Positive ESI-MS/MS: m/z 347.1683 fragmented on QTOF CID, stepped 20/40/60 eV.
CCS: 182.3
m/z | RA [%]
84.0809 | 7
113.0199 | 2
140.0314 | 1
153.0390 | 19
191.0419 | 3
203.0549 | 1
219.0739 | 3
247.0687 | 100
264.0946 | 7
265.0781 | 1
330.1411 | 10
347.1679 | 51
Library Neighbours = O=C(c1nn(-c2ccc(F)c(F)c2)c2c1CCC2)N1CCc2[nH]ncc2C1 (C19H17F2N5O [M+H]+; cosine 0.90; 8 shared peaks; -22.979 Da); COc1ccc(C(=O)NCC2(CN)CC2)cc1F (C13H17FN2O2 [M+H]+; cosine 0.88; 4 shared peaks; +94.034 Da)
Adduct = [M+H]+
Formula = C18H20F2N4O
Smiles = NC1CCN(C(=O)c2nn(-c3ccc(F)c(F)c3)c3c2CCC3)CC1
